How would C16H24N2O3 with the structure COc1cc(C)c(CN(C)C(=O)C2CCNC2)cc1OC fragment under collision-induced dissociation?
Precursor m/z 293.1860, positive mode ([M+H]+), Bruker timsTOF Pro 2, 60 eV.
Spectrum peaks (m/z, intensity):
- Major [>30%]: 91.0552; 107.0500; 121.0657; 165.0918
- Moderate [5-30%]: 77.0395; 79.0553; 103.0550; 104.0628; 105.0704; 119.0497; 120.0578; 135.0449; 149.0608
